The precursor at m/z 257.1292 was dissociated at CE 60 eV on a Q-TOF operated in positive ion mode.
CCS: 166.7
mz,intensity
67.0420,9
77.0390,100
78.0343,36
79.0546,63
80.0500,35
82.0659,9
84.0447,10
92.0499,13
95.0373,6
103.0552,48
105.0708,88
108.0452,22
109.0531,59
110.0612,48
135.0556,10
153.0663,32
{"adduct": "[M+H]+", "formula": "C15H16N2O2", "precursor_ion": "C15H17N2O2+", "diagnostic_ions": "77.0390 = phenyl", "smiles": "Cc1ccccc1CNC(=O)c1ccn(C)c(=O)c1"}
